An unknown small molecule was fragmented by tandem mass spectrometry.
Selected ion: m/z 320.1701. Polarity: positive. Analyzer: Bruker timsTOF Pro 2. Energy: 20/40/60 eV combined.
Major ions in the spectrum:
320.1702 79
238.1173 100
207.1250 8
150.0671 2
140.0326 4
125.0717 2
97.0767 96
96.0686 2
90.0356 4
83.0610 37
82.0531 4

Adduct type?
[M+H]+
Best-fit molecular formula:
C13H20F3N5O
Structure, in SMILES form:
CN(CC(F)(F)F)C(=O)N1CCN(C)C(c2nccn2C)C1
